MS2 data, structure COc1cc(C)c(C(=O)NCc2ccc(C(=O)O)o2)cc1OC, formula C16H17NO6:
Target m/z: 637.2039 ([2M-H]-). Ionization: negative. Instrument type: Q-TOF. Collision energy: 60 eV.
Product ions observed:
strong (>30%): 244.062 [C13H10NO4-] 194.083 [C10H12NO3-]
medium (5-30%): 274.109 [C15H16NO4-] 122.025 [C6H4NO2-] 258.078 [C14H12NO4-] 96.046 [C5H6NO-] 215.095 216.067 200.072
CCS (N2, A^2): 246.2
